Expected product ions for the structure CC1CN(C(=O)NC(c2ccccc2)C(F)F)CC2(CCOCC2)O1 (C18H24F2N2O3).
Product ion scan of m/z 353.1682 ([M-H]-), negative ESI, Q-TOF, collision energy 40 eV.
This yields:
Peak m/z | 333.1638 | 313.1552 | 170.1181 | 162.0366 | 160.0404 | 136.0555 | 126.0929 | 122.0981 | 117.0349 | 116.0502 | 96.0806 | 69.0347
Relative | 0.03 | 0.18 | 0.18 | 1.00 | 0.14 | 0.11 | 0.63 | 0.03 | 0.16 | 0.33 | 0.05 | 0.62
